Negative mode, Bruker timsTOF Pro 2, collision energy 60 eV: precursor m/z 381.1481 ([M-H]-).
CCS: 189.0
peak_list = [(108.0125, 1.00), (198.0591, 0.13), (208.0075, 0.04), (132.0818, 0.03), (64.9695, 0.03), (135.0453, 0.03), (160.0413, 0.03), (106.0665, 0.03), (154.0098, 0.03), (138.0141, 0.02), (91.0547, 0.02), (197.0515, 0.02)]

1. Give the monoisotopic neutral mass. 382.1562
2. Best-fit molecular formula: C18H26N2O5S
3. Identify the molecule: 3-{1,8-dioxa-4-azaspiro[5.5]undecane-4-carbonyl}-N-ethyl-4-methylbenzene-1-sulfonamide
4. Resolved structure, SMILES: CCNS(=O)(=O)c1ccc(C)c(C(=O)N2CCOC3(CCCOC3)C2)c1
